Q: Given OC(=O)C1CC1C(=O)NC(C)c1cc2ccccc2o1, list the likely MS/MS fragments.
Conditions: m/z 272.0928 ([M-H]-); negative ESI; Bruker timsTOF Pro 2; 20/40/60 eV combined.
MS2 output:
228.103,100 117.035,61 272.092,44 119.051,29 160.076,7 143.050,4 84.045,4 110.061,3
CCS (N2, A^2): 168.0
